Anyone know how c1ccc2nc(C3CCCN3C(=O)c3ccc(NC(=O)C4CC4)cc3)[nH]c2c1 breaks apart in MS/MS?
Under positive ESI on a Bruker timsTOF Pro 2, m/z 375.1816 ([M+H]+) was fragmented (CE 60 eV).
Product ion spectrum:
strong (>30%): 120.045
medium (5-30%): 92.050 156.069 171.092
weak (<5%): 69.034 119.061 121.029 188.071
